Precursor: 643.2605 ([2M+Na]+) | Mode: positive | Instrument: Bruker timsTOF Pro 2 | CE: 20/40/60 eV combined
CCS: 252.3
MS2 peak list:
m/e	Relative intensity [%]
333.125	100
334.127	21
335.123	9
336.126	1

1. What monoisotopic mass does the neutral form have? 310.1351
2. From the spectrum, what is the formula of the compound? C15H22N2O3S
